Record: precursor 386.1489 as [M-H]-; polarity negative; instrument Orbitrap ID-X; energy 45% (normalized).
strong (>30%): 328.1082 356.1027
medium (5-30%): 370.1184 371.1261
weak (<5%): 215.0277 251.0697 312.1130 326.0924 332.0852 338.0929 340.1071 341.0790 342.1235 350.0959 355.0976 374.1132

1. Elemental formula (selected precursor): C23H20N3O3-
2. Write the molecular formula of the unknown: C23H21N3O3
3. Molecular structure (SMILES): COc1cc2ncnc(Nc3ccc(Oc4ccccc4)cc3C)c2cc1OC
4. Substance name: APS-2-79
